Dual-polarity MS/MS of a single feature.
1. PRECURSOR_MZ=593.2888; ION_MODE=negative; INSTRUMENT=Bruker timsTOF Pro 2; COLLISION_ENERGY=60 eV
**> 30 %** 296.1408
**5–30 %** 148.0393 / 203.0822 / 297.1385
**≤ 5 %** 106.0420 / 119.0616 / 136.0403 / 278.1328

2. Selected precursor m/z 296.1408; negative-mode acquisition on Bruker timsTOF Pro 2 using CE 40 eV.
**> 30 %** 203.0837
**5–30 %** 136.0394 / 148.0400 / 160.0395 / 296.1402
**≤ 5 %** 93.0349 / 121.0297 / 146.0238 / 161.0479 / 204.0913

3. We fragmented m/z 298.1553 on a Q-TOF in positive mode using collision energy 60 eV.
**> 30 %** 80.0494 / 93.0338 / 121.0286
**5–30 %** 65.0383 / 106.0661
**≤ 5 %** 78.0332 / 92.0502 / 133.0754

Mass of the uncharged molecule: 297.1480 from 593.2888 as [2M-H]-; 297.1481 from 296.1408 as [M-H]-; 297.1480 from 298.1553 as [M+H]+.
1. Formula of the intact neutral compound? C17H19N3O2
2. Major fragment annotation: from the [M-H]- precursor, 203.0837 C11H11N2O2-; 160.0395 C9H6NO2-; 148.0400 C8H6NO2-; 146.0238 C8H4NO2-; 136.0394 C7H6NO2-
3. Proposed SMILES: O=C(c1cccc(O)c1)N1CCN(Cc2ccncc2)CC1
